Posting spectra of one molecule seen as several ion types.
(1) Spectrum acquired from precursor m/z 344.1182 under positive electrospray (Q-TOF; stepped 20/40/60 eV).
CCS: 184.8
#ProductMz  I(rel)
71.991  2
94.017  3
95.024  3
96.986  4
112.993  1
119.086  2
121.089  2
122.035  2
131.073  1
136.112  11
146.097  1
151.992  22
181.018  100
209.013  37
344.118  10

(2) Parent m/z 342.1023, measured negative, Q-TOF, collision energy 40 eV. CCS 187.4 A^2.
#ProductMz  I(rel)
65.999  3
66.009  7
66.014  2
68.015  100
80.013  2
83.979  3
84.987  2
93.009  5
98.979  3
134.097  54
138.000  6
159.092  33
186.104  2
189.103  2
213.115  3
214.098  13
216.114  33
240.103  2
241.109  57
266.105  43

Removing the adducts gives 343.1109 from 344.1182 as [M+H]+; 343.1096 from 342.1023 as [M-H]-.
Molecular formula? C16H17N5O2S
Can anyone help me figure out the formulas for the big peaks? from the [M-H]- precursor, 159.092 C10H11N2-; 134.097 C9H12N-; 83.979 C2N2S-; 68.015 C3H2NO-
Deduced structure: s1c(NCC(=O)Nc2c(C)cc(C)cc2C)nnc1-c1ccon1
